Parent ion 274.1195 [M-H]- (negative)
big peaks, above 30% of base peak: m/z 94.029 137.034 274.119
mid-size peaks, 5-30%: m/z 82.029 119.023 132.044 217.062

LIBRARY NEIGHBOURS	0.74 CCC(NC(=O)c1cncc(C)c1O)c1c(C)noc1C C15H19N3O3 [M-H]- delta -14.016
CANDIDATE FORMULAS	C14H17N3O3 (-0.8 ppm), C11H21ClF3NO (+1.5 ppm), C14H20ClF2N (+5.6 ppm), C12H22NO4P (-6.8 ppm), C12H16F3N3O (+8.1 ppm); 17 CHNOPSFCl formulas within 10 ppm
FORMULA	C14H17N3O3
PRECURSOR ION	C14H16N3O3-
FRAGMENTS	137.034 C6H5N2O2-, 94.029 C5H4NO-, 82.029 C4H4NO-
NAME	N-[2-(3,5-dimethyl-1,2-oxazol-4-yl)propan-2-yl]-5-hydroxypyridine-3-carboxamide
SMILES	Cc1noc(C)c1C(C)(C)NC(=O)c1cncc(O)c1
INSTRUMENT	Bruker timsTOF Pro 2
COLLISION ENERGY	20/40/60 eV combined
CCS	182.9
